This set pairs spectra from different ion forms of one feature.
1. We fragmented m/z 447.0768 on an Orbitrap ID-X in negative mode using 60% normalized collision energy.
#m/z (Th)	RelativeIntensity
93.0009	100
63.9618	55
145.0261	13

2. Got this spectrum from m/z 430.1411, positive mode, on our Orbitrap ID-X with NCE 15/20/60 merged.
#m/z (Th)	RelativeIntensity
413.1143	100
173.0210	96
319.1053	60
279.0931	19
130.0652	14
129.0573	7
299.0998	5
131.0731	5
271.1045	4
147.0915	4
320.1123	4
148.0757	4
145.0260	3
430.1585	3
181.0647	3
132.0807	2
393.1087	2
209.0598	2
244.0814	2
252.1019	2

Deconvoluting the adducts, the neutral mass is 412.1074 from 447.0768 as [M+Cl]-, 412.1073 from 430.1411 as [M+NH4]+.
Q: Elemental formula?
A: C19H19F3N2O3S
Q: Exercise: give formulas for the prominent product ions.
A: from the [M+NH4]+ precursor, 413.1143 C19H20F3N2O3S+; 319.1053 C17H14F3N2O+; 279.0931 C17H12FN2O+; 173.0210 C8H4F3O+; 130.0652 C9H8N+
Q: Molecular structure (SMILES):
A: CCS(=O)(=O)N1CCCc2cc(NC(=O)c3ccccc3C(F)(F)F)ccc21
